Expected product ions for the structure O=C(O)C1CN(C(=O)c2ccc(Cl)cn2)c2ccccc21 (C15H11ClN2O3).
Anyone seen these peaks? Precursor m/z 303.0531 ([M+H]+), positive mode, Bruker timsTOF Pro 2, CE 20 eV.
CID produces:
abundant (over 30%):
303.054 257.048 118.066 139.990
less abundant (5 to 30%):
111.995 158.001
low abundance (up to 5%):
130.007
Ion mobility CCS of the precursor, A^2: 161.9
